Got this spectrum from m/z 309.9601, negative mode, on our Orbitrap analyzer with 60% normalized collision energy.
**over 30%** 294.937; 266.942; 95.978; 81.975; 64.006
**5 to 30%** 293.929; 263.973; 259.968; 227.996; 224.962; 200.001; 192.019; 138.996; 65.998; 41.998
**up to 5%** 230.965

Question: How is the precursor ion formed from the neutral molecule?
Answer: [M-H]-
Question: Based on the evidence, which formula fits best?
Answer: C12H7Cl2N3OS
Question: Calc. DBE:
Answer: 10
Question: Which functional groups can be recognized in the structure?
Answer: nitrile, thioether, benzene ring, pyrimidine, aryl chloride
Question: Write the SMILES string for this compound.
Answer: c1(-c2nc(SC)c(C#N)c(=O)[nH]2)ccc(Cl)cc1Cl
